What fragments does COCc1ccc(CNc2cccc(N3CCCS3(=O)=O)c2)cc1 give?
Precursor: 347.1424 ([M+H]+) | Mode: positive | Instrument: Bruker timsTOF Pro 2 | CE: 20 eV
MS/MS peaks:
m/z 135.0808/100 = C9H11O+, 251.1551/21 = C17H19N2+, 315.1174/16 = C17H19N2O2S+, 223.1240/6 = C15H15N2+, 105.0703/5 = C8H9+, 347.1433/4 = C18H23N2O3S+, 132.0687/2 = C8H8N2+.
Collision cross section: 178.6
